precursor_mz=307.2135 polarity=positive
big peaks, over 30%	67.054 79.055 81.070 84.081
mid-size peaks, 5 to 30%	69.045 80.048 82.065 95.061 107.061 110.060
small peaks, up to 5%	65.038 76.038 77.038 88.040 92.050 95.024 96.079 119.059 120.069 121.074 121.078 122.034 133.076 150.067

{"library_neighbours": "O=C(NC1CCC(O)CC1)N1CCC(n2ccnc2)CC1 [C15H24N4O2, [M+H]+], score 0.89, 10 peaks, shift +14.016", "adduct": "[M+H]+", "neutral_mass": "306.2056", "candidate_formulas": "C9H26N10S (-0.1 ppm), C16H26N4O2 (+2.1 ppm), C15H30O6 (+6.5 ppm), C13H30N4O2S (-8.9 ppm); 11 CHNOPSFCl formulas within 10 ppm", "formula": "C16H26N4O2", "smiles": "C1(NC(=O)N2CCC(n3ccnc3)CC2)CCCCC1OC", "instrument": "Bruker timsTOF Pro 2", "collision_energy": "60 eV", "ccs": "169.3"}
